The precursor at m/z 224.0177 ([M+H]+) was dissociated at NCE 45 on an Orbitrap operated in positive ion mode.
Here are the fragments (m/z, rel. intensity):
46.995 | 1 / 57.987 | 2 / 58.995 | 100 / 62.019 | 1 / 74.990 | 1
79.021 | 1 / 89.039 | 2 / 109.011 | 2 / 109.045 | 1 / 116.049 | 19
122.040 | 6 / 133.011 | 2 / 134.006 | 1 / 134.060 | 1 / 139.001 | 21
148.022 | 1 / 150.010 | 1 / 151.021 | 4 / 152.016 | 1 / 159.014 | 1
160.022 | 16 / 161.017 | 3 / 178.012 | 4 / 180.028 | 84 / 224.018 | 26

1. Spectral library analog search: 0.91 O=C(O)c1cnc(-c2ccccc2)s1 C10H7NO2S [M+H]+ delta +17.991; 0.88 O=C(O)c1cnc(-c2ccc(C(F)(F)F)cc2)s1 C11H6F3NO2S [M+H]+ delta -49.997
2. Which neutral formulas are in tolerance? C10H6FNO2S (+0.4 ppm), C5H9F4NS2 (-3.7 ppm), C7H7F2NO3S (-4.7 ppm); 4 CHNOPSFCl formulas within 5 ppm
3. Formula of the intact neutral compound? C10H6FNO2S
4. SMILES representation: O=C(O)c1cnc(-c2ccccc2F)s1
